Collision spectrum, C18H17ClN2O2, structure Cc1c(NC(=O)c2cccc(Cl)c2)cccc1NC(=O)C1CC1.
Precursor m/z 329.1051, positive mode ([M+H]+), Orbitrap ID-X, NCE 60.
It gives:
strong (>30%): 69.0331 124.0752 138.9940
medium (5-30%): 79.0538 106.0647 107.0487 129.0097 243.0680
